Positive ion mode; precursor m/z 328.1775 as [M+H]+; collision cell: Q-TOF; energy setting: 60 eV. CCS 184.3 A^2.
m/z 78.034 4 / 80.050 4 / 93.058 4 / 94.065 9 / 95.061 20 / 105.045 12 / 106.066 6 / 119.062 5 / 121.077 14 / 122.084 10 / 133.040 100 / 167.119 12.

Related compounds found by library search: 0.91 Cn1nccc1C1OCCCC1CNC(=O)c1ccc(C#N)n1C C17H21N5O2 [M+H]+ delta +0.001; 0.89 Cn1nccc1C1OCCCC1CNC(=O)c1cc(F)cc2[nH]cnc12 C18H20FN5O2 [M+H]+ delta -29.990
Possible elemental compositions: C17H21N5O2 (+2.1 ppm), C13H26FNO7 (+2.7 ppm), C16H25NO6 (+6.2 ppm), C14H27F2NO3S (+6.9 ppm); 30 CHNOPSFCl formulas within 10 ppm
Proposed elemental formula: C17H21N5O2
Fragment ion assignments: 167.119 C9H15N2O+, 133.040 C7H5N2O+, 122.084 C7H10N2+, 121.077 C7H9N2+, 106.066 C7H8N+, 105.045 C6H5N2+, 95.061 C5H7N2+, 94.065 C6H8N+
Functional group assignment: amide, nitrile, pyrazole
Which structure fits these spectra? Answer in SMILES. Cc1[nH]c(C#N)cc1C(=O)NCC1CCCOC1c1ccnn1C
